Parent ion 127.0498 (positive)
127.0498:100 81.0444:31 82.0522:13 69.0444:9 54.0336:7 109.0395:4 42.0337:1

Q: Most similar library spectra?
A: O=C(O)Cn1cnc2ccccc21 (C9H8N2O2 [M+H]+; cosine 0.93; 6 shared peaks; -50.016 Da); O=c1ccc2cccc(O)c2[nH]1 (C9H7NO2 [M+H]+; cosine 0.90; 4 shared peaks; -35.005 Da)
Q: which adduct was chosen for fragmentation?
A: [M+H]+
Q: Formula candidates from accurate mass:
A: C5H6N2O2 (-3.2 ppm)
Q: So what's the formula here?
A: C5H6N2O2
Q: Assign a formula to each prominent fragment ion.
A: 109.0395 C5H5N2O+; 82.0522 C4H6N2+; 81.0444 C4H5N2+; 69.0444 C3H5N2+
Q: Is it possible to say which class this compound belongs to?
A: Carboxylic acids and derivatives / Amino acids, peptides, and analogues
Q: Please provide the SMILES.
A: O=C(O)Cn1ccnc1
Q: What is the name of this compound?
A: 1-Imidazoleacetic acid
Q: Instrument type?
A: Orbitrap ID-X, MSn scans merged into one pseudo-MS2
Q: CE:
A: stepped or merged NCE 15/20/40/60
